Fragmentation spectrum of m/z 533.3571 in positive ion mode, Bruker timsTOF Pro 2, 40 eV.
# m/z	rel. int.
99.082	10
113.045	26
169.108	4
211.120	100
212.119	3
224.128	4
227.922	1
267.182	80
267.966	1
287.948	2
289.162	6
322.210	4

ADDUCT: [2M+H]+
FORMULA: C13H22N4O2
PRECURSOR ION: C26H45N8O4+
FRAGMENTS: 267.182 C13H23N4O2+, 211.120 C9H15N4O2+, 169.108 C7H13N4O+, 113.045 C3H5N4O+, 99.082 C6H11O+
SMILES: CC1(NC(=O)c2ncn(C(C)(C)C)n2)CCCOC1
NAME: 1-tert-butyl-N-(3-methyloxan-3-yl)-1H-1,2,4-triazole-3-carboxamide
